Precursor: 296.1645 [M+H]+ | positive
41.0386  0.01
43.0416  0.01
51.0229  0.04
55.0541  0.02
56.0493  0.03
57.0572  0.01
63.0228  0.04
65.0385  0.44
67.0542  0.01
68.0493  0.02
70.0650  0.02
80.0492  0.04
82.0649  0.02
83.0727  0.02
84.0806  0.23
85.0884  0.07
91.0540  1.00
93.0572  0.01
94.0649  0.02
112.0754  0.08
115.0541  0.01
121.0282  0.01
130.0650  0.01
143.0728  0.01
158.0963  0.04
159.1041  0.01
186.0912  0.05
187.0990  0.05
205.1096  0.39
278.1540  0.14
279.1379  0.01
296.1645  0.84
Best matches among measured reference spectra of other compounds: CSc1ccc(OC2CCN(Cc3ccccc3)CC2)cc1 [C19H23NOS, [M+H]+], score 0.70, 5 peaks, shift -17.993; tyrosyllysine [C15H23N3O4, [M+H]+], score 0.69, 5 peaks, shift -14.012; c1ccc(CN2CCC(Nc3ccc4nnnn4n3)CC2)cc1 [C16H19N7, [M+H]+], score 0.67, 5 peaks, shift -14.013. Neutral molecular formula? C19H21NO2. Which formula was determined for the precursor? C19H22NO2+. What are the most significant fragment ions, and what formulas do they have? 278.1540 C19H20NO+; 205.1096 C12H15NO2+; 91.0540 C7H7+; 84.0806 C5H10N+; 65.0385 C5H5+. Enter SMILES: O=C(c1ccc(OCc2ccccc2)cc1)C1CCNCC1. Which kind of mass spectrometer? Orbitrap ID-X, MSn scans merged into one pseudo-MS2. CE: merged NCE 20/40/45/60.
